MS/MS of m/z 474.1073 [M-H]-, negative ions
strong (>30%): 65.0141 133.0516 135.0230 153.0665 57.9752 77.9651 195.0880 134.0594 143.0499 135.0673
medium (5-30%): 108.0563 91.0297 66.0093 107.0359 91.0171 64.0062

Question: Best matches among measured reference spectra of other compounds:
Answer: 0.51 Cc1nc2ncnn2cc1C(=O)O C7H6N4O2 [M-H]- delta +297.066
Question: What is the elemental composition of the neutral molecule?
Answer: C18H23F2N5O4S2
Question: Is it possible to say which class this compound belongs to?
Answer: Organosulfur compounds > Thioethers > Aryl thioethers
Question: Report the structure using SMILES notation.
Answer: CC(Nc1cc(NS(=O)(=O)N2CCC2)nc(SCc2cccc(F)c2F)n1)C(O)CO
Question: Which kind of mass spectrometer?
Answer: Orbitrap ID-X
Question: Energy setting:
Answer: NCE 60
